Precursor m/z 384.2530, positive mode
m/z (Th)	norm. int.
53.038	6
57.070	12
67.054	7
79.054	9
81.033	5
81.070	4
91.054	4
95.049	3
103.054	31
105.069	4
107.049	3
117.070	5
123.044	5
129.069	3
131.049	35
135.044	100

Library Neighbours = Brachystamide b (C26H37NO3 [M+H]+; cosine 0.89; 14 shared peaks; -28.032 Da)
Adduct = [M+H]+
Neutral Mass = 383.2460
Candidate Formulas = C24H33NO3 (-0.8 ppm), C15H35FN5O3P (-1.1 ppm), C19H34ClN5O (+1.4 ppm), C19H33F4NO2 (+2.6 ppm), C17H33N7OS (-2.6 ppm); 17 CHNOPSFCl formulas within 5 ppm
Formula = C24H33NO3
Fragments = 135.044 C8H7O2+; 131.049 C9H7O+; 103.054 C8H7+
Class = Organoheterocyclic compounds > Benzodioxoles
Groups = amide, benzene ring
Name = guineensine
Smiles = CC(C)CNC(=O)C=CC=CCCCCCCC=Cc1ccc2c(c1)OCO2
Reported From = Piper longum, Piper nigrum and others
Instrument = Orbitrap ID-X
Collision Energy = 60% (normalized)
